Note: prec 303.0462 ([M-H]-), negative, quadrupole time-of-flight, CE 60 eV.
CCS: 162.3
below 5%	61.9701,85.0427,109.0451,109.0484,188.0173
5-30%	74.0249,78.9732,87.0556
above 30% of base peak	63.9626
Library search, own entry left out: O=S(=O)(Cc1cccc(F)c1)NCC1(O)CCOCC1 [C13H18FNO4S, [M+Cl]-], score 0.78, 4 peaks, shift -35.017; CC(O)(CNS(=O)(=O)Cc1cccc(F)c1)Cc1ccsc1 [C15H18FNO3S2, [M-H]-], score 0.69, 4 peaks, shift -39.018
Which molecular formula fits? C11H13FN2O5S
Write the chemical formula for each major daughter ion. 78.9732 HNO2S-, 74.0249 C2H4NO2-, 63.9626 O2S-
Identify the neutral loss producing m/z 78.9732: C11H11FNO3
Proposed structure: O=C(O)CNC(=O)CNS(=O)(=O)Cc1ccc(F)cc1
